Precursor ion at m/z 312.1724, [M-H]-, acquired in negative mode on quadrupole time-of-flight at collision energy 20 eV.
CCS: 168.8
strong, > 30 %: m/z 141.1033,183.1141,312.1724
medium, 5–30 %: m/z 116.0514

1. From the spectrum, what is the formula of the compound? C18H23N3O2
2. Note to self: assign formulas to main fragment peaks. 183.1141 C9H15N2O2-; 141.1033 C7H13N2O-; 116.0514 C8H6N-
3. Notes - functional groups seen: amide, benzene ring, indole, piperidine
4. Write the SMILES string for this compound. c1(CCC(=O)N2CCCC(C(=O)NC)C2)c[nH]c2ccccc12
5. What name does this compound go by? 1-[3-(1H-indol-3-yl)propanoyl]-N-methylpiperidine-3-carboxamide
